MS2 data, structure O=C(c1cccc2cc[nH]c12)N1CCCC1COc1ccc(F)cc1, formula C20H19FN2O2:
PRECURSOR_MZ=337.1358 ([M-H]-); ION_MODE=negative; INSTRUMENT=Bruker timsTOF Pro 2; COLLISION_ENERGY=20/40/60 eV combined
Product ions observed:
s (30-100%) | 111.0255 [C6H4FO-]
m (5-30%) | 225.1040
w (0-5%) | 91.0187 [C6H3O-]
